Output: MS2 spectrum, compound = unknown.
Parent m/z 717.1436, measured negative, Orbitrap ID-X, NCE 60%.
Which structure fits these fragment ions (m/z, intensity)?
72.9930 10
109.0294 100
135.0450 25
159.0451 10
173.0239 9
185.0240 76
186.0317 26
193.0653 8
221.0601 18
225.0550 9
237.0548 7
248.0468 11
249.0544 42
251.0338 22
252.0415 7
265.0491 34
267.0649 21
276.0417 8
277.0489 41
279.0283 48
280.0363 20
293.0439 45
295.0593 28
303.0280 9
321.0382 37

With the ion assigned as [M-H]-, the free molecule has mass 717.1436 + 1.0073 = 718.1509.
865 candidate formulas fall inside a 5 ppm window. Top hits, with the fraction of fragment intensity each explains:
C40H30O11S 0.0 ppm, 100%
C34H29F3O14 -0.1 ppm, 100%
C29H35O19P -0.2 ppm, 100%
C28H22F4N10O9 +0.2 ppm, 100%
C36H30O16 -3.5 ppm, 100%
Parsimony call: C36H30O16 (-3.5 ppm, RDBE 22) beats C40H30O11S, which covers the fragments equally but needs more heteroatom kinds.
Fragment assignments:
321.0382 C18H9O6-, loss of C18H20O10
293.0439 C17H9O5-, loss of C19H20O11
279.0283 C16H7O5-, loss of C20H22O11
277.0489 C17H9O4-, loss of C19H20O12
249.0544 C16H9O3-, loss of C20H20O13
185.0240 C11H5O3-, loss of C25H24O13
109.0294 C6H5O2-, loss of C30H24O14
Product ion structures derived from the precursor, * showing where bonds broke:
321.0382 *C(=O)C=Cc1ccc(O)c2c1C(C(*)=O)C(c1ccc(O)c(O)c1)O2
Typical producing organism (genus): Salvia
Compound: Salvianolic acid B. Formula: C36H30O16. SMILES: O=C(C=Cc1ccc(O)c2c1C(C(=O)OC(Cc1ccc(O)c(O)c1)C(=O)O)C(c1ccc(O)c(O)c1)O2)OC(Cc1ccc(O)c(O)c1)C(=O)O.
Note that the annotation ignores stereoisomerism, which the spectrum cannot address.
